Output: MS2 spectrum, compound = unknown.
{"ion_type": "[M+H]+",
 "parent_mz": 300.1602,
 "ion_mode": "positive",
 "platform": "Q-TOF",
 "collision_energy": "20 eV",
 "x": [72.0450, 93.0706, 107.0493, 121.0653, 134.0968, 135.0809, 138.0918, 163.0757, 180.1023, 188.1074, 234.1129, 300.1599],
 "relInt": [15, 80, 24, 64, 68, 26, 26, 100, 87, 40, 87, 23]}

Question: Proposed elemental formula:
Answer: C18H21NO3
Question: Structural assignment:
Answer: CCC(NC(=O)C1CC2C=CC1C2)(C(=O)O)c1ccccc1
